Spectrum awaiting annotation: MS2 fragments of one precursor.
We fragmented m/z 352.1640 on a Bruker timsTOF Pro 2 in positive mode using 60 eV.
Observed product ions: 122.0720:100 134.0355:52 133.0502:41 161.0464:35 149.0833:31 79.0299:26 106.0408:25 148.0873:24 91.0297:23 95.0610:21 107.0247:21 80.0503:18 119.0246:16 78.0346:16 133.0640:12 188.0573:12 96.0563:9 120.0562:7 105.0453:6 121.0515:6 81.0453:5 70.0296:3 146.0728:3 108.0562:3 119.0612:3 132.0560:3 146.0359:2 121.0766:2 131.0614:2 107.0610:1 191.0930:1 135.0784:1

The [M+H]+ assignment implies a neutral mass of 352.1640 - 1.0073 = 351.1567 Da.
Of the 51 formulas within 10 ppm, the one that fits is C16H17N9O (+3.2 ppm, RDBE 13).
Candidate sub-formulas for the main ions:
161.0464 C7H5N4O+, loss of C9H13N5
149.0833 C7H9N4+, loss of C9H9N5O
134.0355 C6H4N3O+, loss of C10H14N6
133.0502 C6H5N4+, loss of C10H13N5O
122.0720 C6H8N3+, loss of C10H10N6O
What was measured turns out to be O=C(Nc1cccnc1-n1cncn1)N1CCN(c2ncccn2)CC1, i.e. C16H17N9O.
